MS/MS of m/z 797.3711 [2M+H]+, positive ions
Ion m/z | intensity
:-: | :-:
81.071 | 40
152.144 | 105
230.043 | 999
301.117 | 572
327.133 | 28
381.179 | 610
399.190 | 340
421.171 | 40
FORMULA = C20H25F3N2O3
GROUPS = amide, benzene ring, morpholine, trifluoromethyl
SMILES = CC(=O)Nc1cc(C(=O)N2CC(C)(C)OC3(CCCC3)C2)cc(C(F)(F)F)c1
INSTRUMENT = Bruker timsTOF Pro 2
COLLISION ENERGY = 60 eV
CCS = 272.5
